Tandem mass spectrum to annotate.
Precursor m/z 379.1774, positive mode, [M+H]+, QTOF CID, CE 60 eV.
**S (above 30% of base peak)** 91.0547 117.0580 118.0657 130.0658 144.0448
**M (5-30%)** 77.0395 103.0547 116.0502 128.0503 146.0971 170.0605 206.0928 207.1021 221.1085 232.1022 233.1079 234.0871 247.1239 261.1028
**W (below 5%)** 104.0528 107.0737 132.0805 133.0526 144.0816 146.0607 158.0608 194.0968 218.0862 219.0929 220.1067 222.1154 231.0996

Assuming [M+H]+, subtracting the adduct gives 379.1774 - 1.0073 = 378.1701 Da for the neutral.
Filtering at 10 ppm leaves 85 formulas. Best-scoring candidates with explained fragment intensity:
C18H23FN4O4 -0.6 ppm, 88%
C14H22N10OS +0.7 ppm, 88%
C21H22N4O3 +2.5 ppm, 94%
Since C21H22N4O3 explains more fragment intensity than any rival, it was chosen (+2.5 ppm, RDBE 13).
Can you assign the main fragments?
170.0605 C11H8NO+, loss of C10H15N3O2
146.0971 C10H12N+, loss of C11H11N3O3
144.0448 C9H6NO+, loss of C12H17N3O2
130.0658 C9H8N+, loss of C12H15N3O3
118.0657 C8H8N+, loss of C13H15N3O3
117.0580 C8H7N+, loss of C13H16N3O3
116.0502 C8H6N+, loss of C13H17N3O3
91.0547 C7H7+, loss of C14H16N4O3
77.0395 C6H5+, loss of C15H18N4O3; phenyl
Fragment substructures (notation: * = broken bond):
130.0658 *C(CC)N(*)c1ccccc1
91.0547 *c1cccc(C)c1
77.0395 *c1ccccc1
The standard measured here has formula C21H22N4O3 and structure CCC(C(=O)OC)N(C(=O)c1cn(-c2cccc(C)c2)nn1)c1ccccc1.
